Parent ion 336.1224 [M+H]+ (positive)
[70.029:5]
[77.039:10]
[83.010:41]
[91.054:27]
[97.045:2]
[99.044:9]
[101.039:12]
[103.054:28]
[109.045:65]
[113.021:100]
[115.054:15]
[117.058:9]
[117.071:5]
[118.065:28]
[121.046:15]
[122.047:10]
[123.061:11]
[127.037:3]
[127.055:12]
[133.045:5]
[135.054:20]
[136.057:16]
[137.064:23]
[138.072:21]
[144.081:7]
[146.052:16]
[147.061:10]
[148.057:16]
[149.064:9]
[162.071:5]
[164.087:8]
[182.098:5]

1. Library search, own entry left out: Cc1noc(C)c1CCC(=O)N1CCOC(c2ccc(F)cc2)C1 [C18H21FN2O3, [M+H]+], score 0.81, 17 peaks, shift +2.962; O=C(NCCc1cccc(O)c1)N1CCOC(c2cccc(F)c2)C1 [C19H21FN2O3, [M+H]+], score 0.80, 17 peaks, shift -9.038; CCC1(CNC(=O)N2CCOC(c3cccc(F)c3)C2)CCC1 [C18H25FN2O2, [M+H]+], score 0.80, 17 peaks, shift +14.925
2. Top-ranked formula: C15H17F4NO3
3. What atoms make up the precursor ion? C15H18F4NO3+
4. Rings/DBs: 6
5. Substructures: amide; benzene ring; morpholine; trifluoromethyl; aryl fluoride
6. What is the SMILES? O=C(CCOCC(F)(F)F)N1CCOC(c2ccccc2F)C1
7. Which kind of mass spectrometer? Bruker timsTOF Pro 2
8. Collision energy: 60 eV
9. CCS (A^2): 171.4
